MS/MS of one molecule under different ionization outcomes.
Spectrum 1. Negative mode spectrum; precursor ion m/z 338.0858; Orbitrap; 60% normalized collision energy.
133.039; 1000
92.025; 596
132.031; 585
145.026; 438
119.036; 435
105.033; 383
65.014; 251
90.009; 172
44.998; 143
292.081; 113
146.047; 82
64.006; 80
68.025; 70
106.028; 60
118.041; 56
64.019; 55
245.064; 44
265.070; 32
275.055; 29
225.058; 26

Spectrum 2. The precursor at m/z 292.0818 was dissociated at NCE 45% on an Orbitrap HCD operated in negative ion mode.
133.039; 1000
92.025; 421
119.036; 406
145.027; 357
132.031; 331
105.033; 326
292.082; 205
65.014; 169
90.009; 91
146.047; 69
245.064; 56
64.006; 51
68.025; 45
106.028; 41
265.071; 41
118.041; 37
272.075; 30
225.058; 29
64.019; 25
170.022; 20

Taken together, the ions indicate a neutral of 293.0876 from 338.0858 as [M+HCOO]-; 293.0891 from 292.0818 as [M-H]-.
{"formula": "C13H10F3N5", "fragments": "from the [M+HCOO]- precursor, 292.081 C13H9F3N5-; 145.026 C7H4F3-; 133.039 C5H3N5-; 132.031 C5H2N5-; 119.036 C5H3N4-", "smiles": "[nH]1ncc2c(NCc3cccc(C(F)(F)F)c3)ncnc12"}
